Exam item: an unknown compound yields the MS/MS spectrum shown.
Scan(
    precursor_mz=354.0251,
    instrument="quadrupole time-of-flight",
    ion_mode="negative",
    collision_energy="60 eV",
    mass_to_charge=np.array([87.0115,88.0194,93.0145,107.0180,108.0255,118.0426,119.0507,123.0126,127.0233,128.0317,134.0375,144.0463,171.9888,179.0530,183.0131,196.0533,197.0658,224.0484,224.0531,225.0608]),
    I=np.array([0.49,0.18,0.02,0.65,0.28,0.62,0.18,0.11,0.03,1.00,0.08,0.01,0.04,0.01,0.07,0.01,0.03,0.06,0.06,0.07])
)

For [M-H]- the neutral molecule weighs 354.0251 + 1.0073 = 355.0324.
Mass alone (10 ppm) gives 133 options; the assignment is C15H11F2NO5S, error -0.6 ppm, RDBE 10.
How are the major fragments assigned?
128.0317 C6H4F2N-, loss of C9H6O5S
119.0507 C8H7O-, loss of C7H3F2NO4S
118.0426 C8H6O-, loss of C7H4F2NO4S
108.0255 C6H3FN-, loss of C9H7FO5S
Interpreted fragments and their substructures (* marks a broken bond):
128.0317 *Nc1cc(*)c(F)cc1F
119.0507 *c1ccc2c(c1)CCO2
118.0426 *c1ccc2c(c1)CCO2
Name: 5-(2,3-dihydro-1-benzofuran-5-sulfonamido)-2,4-difluorobenzoic acid; Formula: C15H11F2NO5S; SMILES: O=C(O)c1cc(NS(=O)(=O)c2ccc3c(c2)CCO3)c(F)cc1F
